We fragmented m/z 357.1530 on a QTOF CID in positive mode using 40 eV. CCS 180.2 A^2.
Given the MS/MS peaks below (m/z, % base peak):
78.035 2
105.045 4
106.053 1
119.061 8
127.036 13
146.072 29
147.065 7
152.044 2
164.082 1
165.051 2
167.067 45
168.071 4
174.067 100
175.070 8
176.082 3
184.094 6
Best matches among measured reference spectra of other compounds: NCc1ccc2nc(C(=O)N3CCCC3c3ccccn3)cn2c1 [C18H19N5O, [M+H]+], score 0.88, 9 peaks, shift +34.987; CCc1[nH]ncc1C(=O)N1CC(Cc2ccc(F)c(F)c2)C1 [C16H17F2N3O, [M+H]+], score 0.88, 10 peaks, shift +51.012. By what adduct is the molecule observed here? [M+H]+. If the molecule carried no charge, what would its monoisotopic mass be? 356.1449. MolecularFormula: C19H18F2N4O. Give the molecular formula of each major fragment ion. 184.094 C10H12F2N+, 174.067 C9H8N3O+, 167.067 C10H9F2+, 146.072 C8H8N3+, 127.036 C7H5F2+. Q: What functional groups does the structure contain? amide; benzene ring; pyrazole; pyrimidine; aryl fluoride. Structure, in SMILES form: Cc1cc2ncc(C(=O)N3CC(Cc4ccc(F)c(F)c4)C3)c(C)n2n1.
